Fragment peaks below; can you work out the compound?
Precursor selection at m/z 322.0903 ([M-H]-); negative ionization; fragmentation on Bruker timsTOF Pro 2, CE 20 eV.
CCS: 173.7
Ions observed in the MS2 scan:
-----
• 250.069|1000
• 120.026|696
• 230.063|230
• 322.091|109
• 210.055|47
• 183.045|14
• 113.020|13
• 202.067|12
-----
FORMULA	C16H15F2NO4
SMILES	c1(F)cccc(CN(CCC(=O)O)C(=O)c2ccoc2C)c1F
